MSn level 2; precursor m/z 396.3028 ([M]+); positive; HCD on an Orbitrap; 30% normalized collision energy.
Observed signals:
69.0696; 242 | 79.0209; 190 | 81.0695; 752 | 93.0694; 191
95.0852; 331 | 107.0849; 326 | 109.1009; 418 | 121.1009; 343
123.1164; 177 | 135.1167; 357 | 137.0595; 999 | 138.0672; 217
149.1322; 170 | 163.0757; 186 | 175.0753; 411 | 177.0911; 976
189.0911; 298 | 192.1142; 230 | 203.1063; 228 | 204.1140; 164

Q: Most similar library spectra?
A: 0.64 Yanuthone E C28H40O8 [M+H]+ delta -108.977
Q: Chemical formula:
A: C27H40O2
Q: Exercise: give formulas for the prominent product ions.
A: 177.0911 C11H13O2+; 175.0753 C11H11O2+; 137.0595 C8H9O2+; 135.1167 C10H15+; 121.1009 C9H13+; 109.1009 C8H13+; 95.0852 C7H11+; 81.0695 C6H9+
Q: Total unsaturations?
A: 8
Q: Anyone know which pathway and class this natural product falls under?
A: Terpenoids / Meroterpenoids / Prenyl quinone meroterpenoids
Q: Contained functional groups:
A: phenol; benzene ring; prenyl
Q: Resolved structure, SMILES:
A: CC(C)=CCCC(C)=CCCC(C)=CCCC1(C)CCc2cc(O)cc(C)c2O1
Q: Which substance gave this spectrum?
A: delta-Tocotrienol
